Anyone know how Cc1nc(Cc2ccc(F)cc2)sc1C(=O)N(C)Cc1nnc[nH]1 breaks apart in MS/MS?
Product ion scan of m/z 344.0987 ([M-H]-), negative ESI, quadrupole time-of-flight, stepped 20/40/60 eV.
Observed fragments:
MZ	Relative intensity	ion
70.997	37
111.067	4	C4H7N4-
206.045	100	C11H9FNS-
263.066	74	C13H12FN2OS-
344.099	88	C16H15FN5OS-
